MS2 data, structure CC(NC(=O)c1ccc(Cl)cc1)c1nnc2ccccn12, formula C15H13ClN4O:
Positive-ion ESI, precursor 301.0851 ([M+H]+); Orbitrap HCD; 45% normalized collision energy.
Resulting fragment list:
    mz=120.0560 int=100 "C6H6N3+"
    mz=138.9951 int=41 "C7H4ClO+"
    mz=146.0719 int=18 "C8H8N3+"
    mz=93.0450 int=6
    mz=96.0447 int=4
    mz=105.0702 int=3
